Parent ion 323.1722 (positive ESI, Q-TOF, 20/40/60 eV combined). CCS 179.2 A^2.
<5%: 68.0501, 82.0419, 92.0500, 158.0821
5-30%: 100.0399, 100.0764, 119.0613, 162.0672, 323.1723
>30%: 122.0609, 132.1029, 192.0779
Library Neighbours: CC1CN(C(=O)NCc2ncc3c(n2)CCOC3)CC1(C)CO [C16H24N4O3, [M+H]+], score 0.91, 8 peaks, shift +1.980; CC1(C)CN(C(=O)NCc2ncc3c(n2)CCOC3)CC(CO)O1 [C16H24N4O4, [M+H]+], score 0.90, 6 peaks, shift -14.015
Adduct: [M+H]+
Neutral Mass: 322.1641
Candidate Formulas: C15H28ClFN2S (+1.1 ppm), C15H22N4O4 (+2.5 ppm), C15H22F4N2O (-5.9 ppm), C15H25ClF2N2O (+8.0 ppm), C12H23F5N2O2 (-9.5 ppm); 27 CHNOPSFCl formulas within 10 ppm
Formula: C15H22N4O4
Precursor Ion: C15H23N4O4+
Fragments: 192.0779 C9H10N3O2+, 162.0672 C8H8N3O+, 132.1029 C6H14NO2+
Groups: methoxy, urea, pyrrolidine, pyrimidine
Smiles: COC1CN(C(=O)NCc2ncc3c(n2)CCOC3)CC1OC
